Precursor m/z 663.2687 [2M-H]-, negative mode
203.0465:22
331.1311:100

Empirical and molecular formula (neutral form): C17H20N2O5. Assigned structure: CCC(CC)(CNC(=O)c1ccc2c(c1)C(=O)N(C)C2=O)C(=O)O. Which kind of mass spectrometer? Bruker timsTOF Pro 2. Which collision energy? 20/40/60 eV combined. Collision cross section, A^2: 237.4.
